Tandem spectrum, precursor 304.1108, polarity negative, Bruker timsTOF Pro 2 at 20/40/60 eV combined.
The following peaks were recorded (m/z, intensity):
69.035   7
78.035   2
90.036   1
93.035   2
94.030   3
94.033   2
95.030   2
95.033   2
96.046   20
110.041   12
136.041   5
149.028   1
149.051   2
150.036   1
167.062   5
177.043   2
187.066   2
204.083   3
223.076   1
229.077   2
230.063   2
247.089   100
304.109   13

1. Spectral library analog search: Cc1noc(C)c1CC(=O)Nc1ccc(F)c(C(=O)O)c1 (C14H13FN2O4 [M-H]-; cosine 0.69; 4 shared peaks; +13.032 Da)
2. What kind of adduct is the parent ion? [M-H]-
3. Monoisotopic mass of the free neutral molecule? 305.1176
4. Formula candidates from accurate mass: C17H20ClNO2 (-0.6 ppm), C8H22ClFN5O2P (-1.0 ppm), C15H16FN3O3 (+1.7 ppm), C13H16ClN7 (+8.2 ppm); 41 CHNOPSFCl formulas within 10 ppm
5. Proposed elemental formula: C15H16FN3O3
6. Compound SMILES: CNC(=O)NC(=O)CN(Cc1ccco1)c1cccc(F)c1
7. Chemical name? 1-{2-[(3-fluorophenyl)[(furan-2-yl)methyl]amino]acetyl}-3-methylurea
